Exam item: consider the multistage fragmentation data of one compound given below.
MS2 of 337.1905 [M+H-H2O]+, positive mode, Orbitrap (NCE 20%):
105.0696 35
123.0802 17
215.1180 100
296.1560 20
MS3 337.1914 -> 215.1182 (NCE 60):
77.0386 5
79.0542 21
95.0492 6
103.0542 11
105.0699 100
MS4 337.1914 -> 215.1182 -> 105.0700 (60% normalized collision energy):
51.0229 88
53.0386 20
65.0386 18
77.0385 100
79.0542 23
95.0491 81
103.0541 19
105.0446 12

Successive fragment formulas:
C21H25N2O2+ -(C8H10O)-> C13H15N2O+ -(C5H6N2O)-> C8H9+
{"formula": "C21H26N2O3", "smiles": "Cc1ccc(Cn2cccc(NC(=O)CC3(O)CCCCC3)c2=O)cc1"}
